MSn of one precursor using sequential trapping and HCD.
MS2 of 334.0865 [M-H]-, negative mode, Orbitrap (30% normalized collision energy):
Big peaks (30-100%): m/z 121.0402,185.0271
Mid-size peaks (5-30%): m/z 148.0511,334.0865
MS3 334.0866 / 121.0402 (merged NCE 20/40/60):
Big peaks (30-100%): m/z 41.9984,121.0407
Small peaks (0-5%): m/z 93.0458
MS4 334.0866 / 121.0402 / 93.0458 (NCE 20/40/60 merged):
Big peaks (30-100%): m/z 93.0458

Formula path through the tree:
C15H16N3O4S-, minus C9H11NO3S gives C6H5N2O-, minus CO gives C5H5N2-
1. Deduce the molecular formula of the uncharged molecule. C15H17N3O4S
2. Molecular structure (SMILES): COc1ccc(C)cc1S(=O)(=O)N1CCc2nc[nH]c(=O)c2C1
3. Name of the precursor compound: 6-(2-methoxy-5-methylbenzenesulfonyl)-3H,4H,5H,6H,7H,8H-pyrido[4,3-d]pyrimidin-4-one
